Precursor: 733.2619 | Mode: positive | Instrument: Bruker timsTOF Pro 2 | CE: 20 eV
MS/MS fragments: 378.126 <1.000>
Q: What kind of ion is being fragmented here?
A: [2M+Na]+
Q: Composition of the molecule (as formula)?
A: C19H21N3O2S
